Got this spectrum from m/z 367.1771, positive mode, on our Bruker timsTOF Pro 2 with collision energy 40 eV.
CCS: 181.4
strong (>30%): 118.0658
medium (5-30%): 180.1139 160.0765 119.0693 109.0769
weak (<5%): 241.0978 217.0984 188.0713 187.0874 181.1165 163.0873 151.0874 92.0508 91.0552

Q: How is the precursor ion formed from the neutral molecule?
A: [M+H]+
Q: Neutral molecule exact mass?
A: 366.1692
Q: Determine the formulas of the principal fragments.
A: 187.0874 C11H11N2O+, 180.1139 C9H14N3O+, 163.0873 C9H11N2O+, 160.0765 C10H10NO+, 118.0658 C8H8N+, 109.0769 C6H9N2+
Q: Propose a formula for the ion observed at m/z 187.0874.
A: C11H11N2O+
Q: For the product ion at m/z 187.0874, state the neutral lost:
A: C9H12N2O2
Q: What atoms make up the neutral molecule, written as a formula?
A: C20H22N4O3
Q: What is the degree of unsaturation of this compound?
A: 12
Q: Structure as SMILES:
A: c1ccc2c(c1)N(C(C)=O)C(C(=O)NCCC(=O)NCc1cccnc1)C2
Q: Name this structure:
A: 3-{[(2S)-1-acetyl-2,3-dihydro-1H-indol-2-yl]formamido}-N-[(pyridin-3-yl)methyl]propanamide
